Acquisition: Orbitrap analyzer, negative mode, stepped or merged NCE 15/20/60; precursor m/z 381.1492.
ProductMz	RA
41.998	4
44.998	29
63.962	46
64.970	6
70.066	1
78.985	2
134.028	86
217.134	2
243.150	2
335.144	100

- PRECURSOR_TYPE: [M+HCOO]-
- Which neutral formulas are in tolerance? C17H24N2O3S (+0.7 ppm), C14H22F2N2O5 (+3.9 ppm), C12H24F4N2O2S (+4.6 ppm); 25 CHNOPSFCl formulas within 5 ppm
- Give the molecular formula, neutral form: C17H24N2O3S
- Major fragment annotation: 335.144 C17H23N2O3S-, 134.028 C4H8NO2S-, 63.962 O2S-
- Which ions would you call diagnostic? 41.998 = cyanate
- Structure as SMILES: O=C(NC(c1ccccc1)C1CCCC1)N1CCS(=O)(=O)CC1
